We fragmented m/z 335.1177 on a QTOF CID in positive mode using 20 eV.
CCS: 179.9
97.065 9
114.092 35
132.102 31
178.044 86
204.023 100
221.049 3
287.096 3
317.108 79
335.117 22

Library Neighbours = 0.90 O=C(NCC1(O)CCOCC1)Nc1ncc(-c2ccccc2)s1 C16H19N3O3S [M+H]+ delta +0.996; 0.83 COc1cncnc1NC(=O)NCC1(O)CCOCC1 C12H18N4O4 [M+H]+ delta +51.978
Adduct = [M+H]+
Formula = C15H18N4O3S
Fragments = 317.108 C15H17N4O2S+, 204.023 C9H6N3OS+, 178.044 C8H8N3S+, 132.102 C6H14NO2+, 114.092 C6H12NO+, 97.065 C6H9O+
Smiles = O=C(NCC1(O)CCOCC1)Nc1nnc(-c2ccccc2)s1
